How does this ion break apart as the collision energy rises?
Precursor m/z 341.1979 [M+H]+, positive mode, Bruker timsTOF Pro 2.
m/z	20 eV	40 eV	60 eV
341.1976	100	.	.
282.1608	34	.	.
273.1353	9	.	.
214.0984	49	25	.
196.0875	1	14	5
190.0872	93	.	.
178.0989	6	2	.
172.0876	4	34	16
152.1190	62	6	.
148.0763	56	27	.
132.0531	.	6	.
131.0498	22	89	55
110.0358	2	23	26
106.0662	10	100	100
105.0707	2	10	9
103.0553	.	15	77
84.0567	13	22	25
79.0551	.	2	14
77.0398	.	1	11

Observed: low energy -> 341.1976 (C19H25N4O2+) base peak; high energy -> 106.0662 (C7H8N+) base peak.
Annotate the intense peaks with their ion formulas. 282.1608 C17H20N3O+; 214.0984 C12H12N3O+; 196.0875 C12H10N3+; 190.0872 C11H12NO2+; 172.0876 C10H10N3+; 152.1190 C8H14N3+; 148.0763 C9H10NO+; 131.0498 C9H7O+
Chemical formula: C19H24N4O2
Suggested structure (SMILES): C1CCC(n2nccc2NC(=O)CC(NC(C)=O)c2ccccc2)C1
